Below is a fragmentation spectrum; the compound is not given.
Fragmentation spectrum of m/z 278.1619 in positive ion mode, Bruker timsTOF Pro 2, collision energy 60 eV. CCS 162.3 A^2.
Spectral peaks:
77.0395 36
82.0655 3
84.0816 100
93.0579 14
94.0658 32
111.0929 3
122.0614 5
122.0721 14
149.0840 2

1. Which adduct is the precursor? [M+H]+
2. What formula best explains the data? C13H19N5O2
3. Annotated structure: O=C(NC1CCCCNC1=O)C1CCc2[nH]nnc2C1
4. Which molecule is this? N-(2-oxoazepan-3-yl)-4,5,6,7-tetrahydro-1H-1,2,3-benzotriazole-5-carboxamide
